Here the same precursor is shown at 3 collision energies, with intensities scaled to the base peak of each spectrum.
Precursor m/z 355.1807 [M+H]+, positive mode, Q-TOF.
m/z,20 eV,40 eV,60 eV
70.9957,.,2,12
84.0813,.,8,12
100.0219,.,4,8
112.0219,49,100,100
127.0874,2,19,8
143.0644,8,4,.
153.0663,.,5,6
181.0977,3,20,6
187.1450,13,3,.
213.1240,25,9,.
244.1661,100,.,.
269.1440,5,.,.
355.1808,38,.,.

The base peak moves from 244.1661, C11H22N3O3+, at the lowest energy to 112.0219, C5H6NS+, at the highest.
Proposed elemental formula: C16H26N4O3S
Please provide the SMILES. COCCC(=O)N1CCC(NC(=O)N(C)Cc2cnc(C)s2)CC1
Library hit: 1-[1-(3-methoxypropanoyl)piperidin-4-yl]-3-methyl-3-[(2-methyl-1,3-thiazol-5-yl)methyl]urea
